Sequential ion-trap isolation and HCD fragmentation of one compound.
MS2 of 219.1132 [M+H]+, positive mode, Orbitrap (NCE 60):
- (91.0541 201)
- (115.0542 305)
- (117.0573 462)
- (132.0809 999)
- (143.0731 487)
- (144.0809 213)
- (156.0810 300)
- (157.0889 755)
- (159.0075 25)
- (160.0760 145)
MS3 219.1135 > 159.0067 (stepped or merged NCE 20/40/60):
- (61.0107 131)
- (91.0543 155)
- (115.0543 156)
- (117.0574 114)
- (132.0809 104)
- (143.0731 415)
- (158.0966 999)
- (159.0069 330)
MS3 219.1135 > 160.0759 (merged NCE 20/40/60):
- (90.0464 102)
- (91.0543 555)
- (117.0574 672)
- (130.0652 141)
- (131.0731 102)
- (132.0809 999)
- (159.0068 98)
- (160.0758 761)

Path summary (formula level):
C12H15N2O2+ -(C2H5NO)-> C10H10NO+
Which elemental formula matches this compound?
C12H14N2O2
Structural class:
Indoles and derivatives / Indolyl carboxylic acids and derivatives
Compound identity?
1-Methyl-L-tryptophan
Compound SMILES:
Cn1cc(CC(N)C(=O)O)c2ccccc21
